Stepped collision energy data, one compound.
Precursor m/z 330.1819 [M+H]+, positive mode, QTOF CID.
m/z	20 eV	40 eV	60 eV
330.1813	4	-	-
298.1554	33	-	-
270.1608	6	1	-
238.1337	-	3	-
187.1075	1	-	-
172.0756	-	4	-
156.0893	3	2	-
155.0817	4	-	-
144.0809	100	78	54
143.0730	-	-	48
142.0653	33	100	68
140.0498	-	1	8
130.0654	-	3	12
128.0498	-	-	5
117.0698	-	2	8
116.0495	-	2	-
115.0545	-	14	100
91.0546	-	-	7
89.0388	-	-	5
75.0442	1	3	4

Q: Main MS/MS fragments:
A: 298.1554 C17H20N3O2+; 144.0809 C10H10N+; 143.0730 C10H9N+; 142.0653 C10H8N+; 130.0654 C9H8N+
Q: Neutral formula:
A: C18H23N3O3
Q: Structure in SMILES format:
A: COC(OC)C(=O)N1CCN(Cc2cnc3ccccc3c2)CC1
Q: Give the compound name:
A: 2,2-dimethoxy-1-{4-[(quinolin-3-yl)methyl]piperazin-1-yl}ethan-1-one
